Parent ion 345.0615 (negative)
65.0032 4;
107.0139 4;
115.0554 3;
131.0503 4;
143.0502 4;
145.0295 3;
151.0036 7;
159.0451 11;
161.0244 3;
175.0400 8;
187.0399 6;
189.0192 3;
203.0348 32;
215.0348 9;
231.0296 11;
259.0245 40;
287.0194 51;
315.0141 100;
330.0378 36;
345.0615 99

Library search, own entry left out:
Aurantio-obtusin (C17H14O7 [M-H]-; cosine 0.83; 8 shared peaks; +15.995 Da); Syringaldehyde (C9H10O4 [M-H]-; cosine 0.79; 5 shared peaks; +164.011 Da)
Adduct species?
[M-H]-
Candidate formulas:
C17H14O8 (-0.3 ppm), C13H18F4O2S2 (+1.0 ppm), C10H17ClF2N4O3S (+2.8 ppm), C18H10N4O4 (-4.1 ppm), C16H17F3OS2 (+4.3 ppm); 61 CHNOPSFCl formulas within 5 ppm
Best-fit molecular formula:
C17H14O8
Peak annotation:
330.0378 C16H10O8-, 315.0141 C15H7O8-, 287.0194 C14H7O7-, 151.0036 C7H3O4-, 107.0139 C6H3O2-
Unsaturation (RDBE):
11
Where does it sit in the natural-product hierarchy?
Shikimates and Phenylpropanoids; Flavonoids
Identity:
Syringetin
Write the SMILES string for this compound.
COc1cc(-c2oc3cc(O)cc(O)c3c(=O)c2O)cc(OC)c1O
Instrument:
Orbitrap ID-X, MSn scans merged into one pseudo-MS2
Which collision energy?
NCE 20/40/45/60 merged
